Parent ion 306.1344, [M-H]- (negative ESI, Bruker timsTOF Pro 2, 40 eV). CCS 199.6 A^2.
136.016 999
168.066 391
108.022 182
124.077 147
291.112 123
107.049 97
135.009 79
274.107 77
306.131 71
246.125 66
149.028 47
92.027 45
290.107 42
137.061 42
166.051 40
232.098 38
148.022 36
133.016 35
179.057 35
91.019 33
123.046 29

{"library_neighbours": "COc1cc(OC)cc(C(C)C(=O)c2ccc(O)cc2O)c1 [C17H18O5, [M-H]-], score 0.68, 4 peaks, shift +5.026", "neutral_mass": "307.1420", "formula": "C16H21NO5", "precursor_ion": "C16H20NO5-", "smiles": "COc1ccc(C(=O)NC2CCC(C(=O)O)CC2)c(OC)c1"}
